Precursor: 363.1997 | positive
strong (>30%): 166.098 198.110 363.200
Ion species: [M+H]+. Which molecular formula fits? C19H24F2N4O. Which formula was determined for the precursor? C19H25F2N4O+. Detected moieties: urea; benzene ring; piperidine; pyrazole; aryl fluoride. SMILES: CCCc1cc(NC(=O)N2CCCC(c3cc(F)ccc3F)C2)n(C)n1. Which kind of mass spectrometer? Bruker timsTOF Pro 2. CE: 20 eV. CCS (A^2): 191.1.
